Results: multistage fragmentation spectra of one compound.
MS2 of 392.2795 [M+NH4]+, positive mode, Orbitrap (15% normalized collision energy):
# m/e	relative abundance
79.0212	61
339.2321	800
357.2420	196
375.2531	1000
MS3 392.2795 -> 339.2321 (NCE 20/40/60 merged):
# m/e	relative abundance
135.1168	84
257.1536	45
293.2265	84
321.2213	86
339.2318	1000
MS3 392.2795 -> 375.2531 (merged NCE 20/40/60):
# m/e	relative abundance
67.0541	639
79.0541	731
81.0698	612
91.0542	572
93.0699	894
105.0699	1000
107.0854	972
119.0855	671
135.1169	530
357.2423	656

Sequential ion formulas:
C23H38NO4+ -(H7NO2)-> C23H31O2+
C23H38NO4+ -(H3N)-> C23H35O4+
Proposed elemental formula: C23H34O4
Structure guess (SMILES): CC12CCC(O)CC1CCC1C2CCC2(C)C(C3=CC(=O)OC3)CCC12O
Name: Uzarigenin
